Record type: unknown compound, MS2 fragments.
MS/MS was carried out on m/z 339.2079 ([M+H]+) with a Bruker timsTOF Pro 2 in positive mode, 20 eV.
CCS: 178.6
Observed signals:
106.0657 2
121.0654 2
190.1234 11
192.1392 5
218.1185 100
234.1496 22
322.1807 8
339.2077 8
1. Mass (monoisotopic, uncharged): 338.1994
2. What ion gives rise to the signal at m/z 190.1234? C12H16NO+
3. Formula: C21H26N2O2
4. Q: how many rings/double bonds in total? 10
5. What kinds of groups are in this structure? amide, methoxy, primary amine, benzene ring, pyrrolidine
6. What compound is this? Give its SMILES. COc1ccccc1CC1CCCN1C(=O)CC(N)c1ccccc1
